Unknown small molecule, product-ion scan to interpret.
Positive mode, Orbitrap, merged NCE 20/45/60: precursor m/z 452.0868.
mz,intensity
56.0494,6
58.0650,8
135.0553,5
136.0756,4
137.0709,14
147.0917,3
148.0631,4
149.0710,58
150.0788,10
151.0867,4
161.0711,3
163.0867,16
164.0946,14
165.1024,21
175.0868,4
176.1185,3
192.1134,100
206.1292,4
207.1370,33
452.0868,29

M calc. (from [M+H]+): 452.0868 - 1.0073 = 451.0795 Da
Taking C20H22ClN3O3S2 from the 170 candidates at 5 ppm (+0.9 ppm error, RDBE 11).
Here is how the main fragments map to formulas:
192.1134 C10H14N3O+, loss of C10H9ClO2S2
165.1024 C9H13N2O+, loss of C11H10ClNO2S2
163.0867 C9H11N2O+, loss of C11H12ClNO2S2
149.0710 C8H9N2O+, loss of C12H14ClNO2S2
137.0709 C7H9N2O+, loss of C13H14ClNO2S2
58.0650 C3H8N+, loss of C17H15ClN2O3S2
56.0494 C3H6N+, loss of C17H17ClN2O3S2
Substructures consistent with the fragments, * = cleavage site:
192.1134 *Nc1ccc(O*)c(N2CCNCC2)c1
Answer: C20H22ClN3O3S2, c12ccc(Cl)cc1c(C)c(S(=O)(=O)Nc1ccc(OC)c(N3CCNCC3)c1)s2
Identify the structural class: Piperazines
